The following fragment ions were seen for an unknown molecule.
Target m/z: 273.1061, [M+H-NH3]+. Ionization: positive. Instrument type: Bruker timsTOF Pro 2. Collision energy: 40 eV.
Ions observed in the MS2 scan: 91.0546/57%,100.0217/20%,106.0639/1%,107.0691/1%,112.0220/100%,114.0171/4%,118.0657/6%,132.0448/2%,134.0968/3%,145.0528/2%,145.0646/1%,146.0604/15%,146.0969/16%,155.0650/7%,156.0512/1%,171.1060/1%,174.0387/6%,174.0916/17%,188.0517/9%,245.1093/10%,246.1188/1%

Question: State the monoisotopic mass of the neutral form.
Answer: 289.1249
Question: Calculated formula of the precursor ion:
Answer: C15H17N2OS+
Question: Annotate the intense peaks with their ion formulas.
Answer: 174.0916 C11H12NO+, 146.0969 C10H12N+, 112.0220 C5H6NS+, 100.0217 C4H6NS+, 91.0546 C7H7+
Question: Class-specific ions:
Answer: 91.0546 = benzyl/tropylium
Question: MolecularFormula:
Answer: C15H19N3OS
Question: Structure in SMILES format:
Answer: CCN(CCc1nccs1)C(=O)C(N)c1ccccc1
